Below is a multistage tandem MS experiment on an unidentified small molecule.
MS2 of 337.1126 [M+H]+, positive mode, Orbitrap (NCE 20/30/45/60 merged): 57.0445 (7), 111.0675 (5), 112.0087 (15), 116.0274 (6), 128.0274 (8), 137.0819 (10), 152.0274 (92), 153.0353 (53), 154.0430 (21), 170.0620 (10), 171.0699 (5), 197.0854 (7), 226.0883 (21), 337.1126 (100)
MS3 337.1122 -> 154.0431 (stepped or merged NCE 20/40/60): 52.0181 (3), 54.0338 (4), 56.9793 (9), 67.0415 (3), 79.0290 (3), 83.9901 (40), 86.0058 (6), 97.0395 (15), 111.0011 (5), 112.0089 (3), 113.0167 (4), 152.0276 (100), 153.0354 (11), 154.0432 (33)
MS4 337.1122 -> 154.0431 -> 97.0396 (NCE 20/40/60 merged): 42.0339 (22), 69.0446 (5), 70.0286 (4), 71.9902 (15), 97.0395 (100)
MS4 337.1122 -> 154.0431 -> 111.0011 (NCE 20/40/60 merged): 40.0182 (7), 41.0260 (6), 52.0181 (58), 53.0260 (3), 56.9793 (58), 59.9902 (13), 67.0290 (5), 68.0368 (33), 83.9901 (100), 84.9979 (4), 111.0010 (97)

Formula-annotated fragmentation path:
C15H18FN4O2S+ -(C9H10FNO2)-> C6H8N3S+ -(C2H5N)-> C4H3N2S+
formula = C15H17FN4O2S
smiles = Cc1nnc(N2CC(NC(=O)C(C)Oc3ccccc3F)C2)s1
